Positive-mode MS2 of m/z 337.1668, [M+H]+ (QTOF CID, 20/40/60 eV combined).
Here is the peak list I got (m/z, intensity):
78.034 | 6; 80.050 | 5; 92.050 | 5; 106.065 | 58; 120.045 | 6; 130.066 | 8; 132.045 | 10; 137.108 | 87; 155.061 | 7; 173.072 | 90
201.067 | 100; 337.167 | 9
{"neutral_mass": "336.1586", "precursor_ion": "C19H21N4O2+", "fragments": "201.067 C11H9N2O2+; 173.072 C10H9N2O+; 137.108 C8H13N2+; 132.045 C8H6NO+; 106.065 C7H8N+", "formula": "C19H20N4O2", "rdbe": "12", "groups": "amide; benzene ring; pyridine; pyrimidine", "smiles": "CC(c1ccccn1)N(C)C(=O)CCc1nc2ccccc2c(=O)[nH]1"}
